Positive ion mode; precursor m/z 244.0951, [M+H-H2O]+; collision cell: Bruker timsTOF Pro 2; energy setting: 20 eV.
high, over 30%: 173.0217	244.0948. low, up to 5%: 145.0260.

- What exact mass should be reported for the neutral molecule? 261.0977
- Which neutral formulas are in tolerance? C12H14F3NO2 (+2.8 ppm), C14H15NO4 (-6.6 ppm), C7H17F2N3O3S (+9.6 ppm); 18 CHNOPSFCl formulas within 10 ppm
- Which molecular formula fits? C12H14F3NO2
- Determine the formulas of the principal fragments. 173.0217 C8H4F3O+
- Molecular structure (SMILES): CC(C)(O)CNC(=O)c1ccc(C(F)(F)F)cc1
